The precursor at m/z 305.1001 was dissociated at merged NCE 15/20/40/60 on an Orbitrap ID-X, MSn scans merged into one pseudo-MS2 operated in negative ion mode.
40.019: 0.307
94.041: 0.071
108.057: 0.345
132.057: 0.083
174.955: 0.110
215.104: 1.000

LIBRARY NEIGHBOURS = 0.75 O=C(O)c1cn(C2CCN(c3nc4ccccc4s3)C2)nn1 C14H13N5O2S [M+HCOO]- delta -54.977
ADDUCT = [M+HCOO]-
CANDIDATE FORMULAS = C11H20N2OS2 (+0.7 ppm), C11H12N6O2 (-1.1 ppm), C6H12F4N6O (+3.9 ppm), C5H18Cl2N8 (-4.8 ppm); 11 CHNOPSFCl formulas within 5 ppm
FORMULA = C11H12N6O2
RDBE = 9
SMILES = O=C(O)c1cn(C2CCN(c3cnccn3)C2)nn1
